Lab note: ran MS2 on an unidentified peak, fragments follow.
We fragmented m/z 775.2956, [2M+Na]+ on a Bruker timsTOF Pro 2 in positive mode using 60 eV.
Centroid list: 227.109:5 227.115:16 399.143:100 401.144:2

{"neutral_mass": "376.1535", "precursor_ion": "C42H40N8NaO6+", "fragments": "399.143 C21H20N4NaO3+; 227.115 C12H16N2NaO+", "formula": "C21H20N4O3", "rdbe": "14", "smiles": "O=C(NCc1cccc(CN2CCCC2=O)c1)c1n[nH]c2ccccc2c1=O"}
